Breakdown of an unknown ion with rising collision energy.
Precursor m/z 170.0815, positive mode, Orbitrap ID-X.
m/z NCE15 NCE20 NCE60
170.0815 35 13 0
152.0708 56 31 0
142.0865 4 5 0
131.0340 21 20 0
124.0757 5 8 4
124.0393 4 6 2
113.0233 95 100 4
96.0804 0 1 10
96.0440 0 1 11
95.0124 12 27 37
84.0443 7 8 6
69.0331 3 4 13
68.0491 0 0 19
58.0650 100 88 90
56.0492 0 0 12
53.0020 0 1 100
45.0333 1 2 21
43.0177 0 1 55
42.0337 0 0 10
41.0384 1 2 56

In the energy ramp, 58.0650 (C3H8N+) starts as the base peak and 53.0020 (C3HO+) ends as it.
ADDUCT	[M+H]+
FORMULA	C8H11NO3
SMILES	O=C(O)C1(C(=O)NC2CC2)CC1
